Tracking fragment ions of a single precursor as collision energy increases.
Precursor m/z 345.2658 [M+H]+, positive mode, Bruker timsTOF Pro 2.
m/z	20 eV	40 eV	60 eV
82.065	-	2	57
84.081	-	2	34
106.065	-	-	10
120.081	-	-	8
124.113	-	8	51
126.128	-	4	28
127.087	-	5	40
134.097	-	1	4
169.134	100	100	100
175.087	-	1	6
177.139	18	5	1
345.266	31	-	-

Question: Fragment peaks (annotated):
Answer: 177.139 C11H17N2+; 169.134 C9H17N2O+; 127.087 C6H11N2O+; 126.128 C8H16N+; 124.113 C8H14N+; 84.081 C5H10N+; 82.065 C5H8N+
Question: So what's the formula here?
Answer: C20H32N4O
Question: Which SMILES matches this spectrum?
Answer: CCCN1CCC(CNC(=O)N2CCCN(c3ccccc3)CC2)C1
